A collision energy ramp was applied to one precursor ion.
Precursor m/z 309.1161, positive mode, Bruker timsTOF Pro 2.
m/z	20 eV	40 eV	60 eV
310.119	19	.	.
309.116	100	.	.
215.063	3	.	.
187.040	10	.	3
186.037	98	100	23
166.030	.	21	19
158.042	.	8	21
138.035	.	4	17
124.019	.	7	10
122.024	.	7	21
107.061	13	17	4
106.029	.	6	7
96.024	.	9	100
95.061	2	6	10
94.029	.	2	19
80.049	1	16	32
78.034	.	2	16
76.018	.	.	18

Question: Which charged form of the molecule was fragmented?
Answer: [M+H]+
Question: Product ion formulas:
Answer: 186.037 C8H6F2NO2+, 166.030 C8H5FNO2+, 158.042 C7H6F2NO+, 138.035 C7H5FNO+, 122.024 C6H4NO2+, 107.061 C6H7N2+, 94.029 C5H4NO+, 80.049 C5H6N+
Question: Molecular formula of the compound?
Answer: C14H14F2N4O2
Question: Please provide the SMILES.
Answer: O=C(c1cccnc1OCC(F)F)N1CCc2[nH]ncc2C1
